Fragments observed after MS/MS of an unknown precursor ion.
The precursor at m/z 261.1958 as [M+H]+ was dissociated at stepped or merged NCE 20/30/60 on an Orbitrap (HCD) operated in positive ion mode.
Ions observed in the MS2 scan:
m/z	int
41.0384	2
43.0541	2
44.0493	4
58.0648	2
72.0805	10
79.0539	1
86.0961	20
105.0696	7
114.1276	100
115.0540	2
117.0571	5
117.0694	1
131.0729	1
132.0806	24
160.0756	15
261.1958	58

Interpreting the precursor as [M+H]+ gives M = 261.1958 - 1.0073, i.e. 260.1885 Da.
Filtering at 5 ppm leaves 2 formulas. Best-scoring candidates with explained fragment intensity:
C16H24N2O -1.3 ppm, 100%
C9H21FN8 +4.6 ppm, 75%
With C16H24N2O, the peak at m/z 160.0756 becomes C10H10NO+; with C9H21FN8 it stays unassigned.
Preferred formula C16H24N2O -- -1.3 ppm, RDBE 6, strongest fragment support.
Fragment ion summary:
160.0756 C10H10NO+, loss of C6H15N
132.0806 C9H10N+, loss of C7H15NO
117.0571 C8H7N+, loss of C8H18NO
114.1276 C7H16N+, loss of C9H9NO
105.0696 C8H9+, loss of C8H16N2O
86.0961 C5H12N+, loss of C11H13NO
72.0805 C4H10N+, loss of C12H15NO
Putative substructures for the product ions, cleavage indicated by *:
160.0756 *CCc1cccc2c1CC(=O)N2
114.1276 *CN(CCC)CCC
The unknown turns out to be ropinirole; its formula is C16H24N2O and its SMILES is CCCN(CCC)CCc1cccc2c1CC(=O)N2.
Assign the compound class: Indolines
